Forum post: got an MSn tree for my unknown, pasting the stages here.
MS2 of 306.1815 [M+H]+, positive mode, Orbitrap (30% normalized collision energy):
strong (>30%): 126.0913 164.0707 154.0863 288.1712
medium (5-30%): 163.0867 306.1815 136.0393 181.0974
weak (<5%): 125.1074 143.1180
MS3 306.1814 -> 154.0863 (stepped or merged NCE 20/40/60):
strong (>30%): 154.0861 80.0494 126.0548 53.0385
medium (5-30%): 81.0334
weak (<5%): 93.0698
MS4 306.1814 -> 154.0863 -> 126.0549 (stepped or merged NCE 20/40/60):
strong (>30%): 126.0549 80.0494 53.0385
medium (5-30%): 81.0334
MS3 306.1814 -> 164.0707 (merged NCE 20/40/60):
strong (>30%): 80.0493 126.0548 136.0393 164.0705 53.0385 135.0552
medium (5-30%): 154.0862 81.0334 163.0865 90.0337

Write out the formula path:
C16H24N3O3+ -(C8H12N2O)-> C8H12NO2+ -(C2H4)-> C6H8NO2+
C16H24N3O3+ -(C7H14N2O)-> C9H10NO2+
State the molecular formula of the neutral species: C16H23N3O3. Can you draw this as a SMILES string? O=C(Cc1cccc(OCC)n1)NC1CCC(=O)NC1(C)C.
